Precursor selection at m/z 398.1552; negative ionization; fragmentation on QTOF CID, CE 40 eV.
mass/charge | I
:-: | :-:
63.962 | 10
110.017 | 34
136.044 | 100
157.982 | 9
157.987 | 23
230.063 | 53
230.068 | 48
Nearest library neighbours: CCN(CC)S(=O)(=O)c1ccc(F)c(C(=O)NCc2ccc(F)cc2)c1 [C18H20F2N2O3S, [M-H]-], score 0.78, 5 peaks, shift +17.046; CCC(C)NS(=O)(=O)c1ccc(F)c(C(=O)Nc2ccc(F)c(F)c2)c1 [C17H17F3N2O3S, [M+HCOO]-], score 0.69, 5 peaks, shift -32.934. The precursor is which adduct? [M-H]-. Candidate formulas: C29H21NO (+0.4 ppm), C18H26FN3O4S (-0.8 ppm), C20H27ClFNO4 (+3.0 ppm); 107 CHNOPSFCl formulas within 10 ppm. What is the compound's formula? C18H26FN3O4S. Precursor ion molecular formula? C18H25FN3O4S-. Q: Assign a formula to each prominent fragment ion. 230.063 C13H9FNO2-; 136.044 C4H10NO2S-; 63.962 O2S-. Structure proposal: CCN(CC)S(=O)(=O)c1ccc(F)c(C(=O)NCCC(=O)N2CCCC2)c1. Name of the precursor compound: 5-(diethylsulfamoyl)-2-fluoro-N-[3-oxo-3-(pyrrolidin-1-yl)propyl]benzamide.
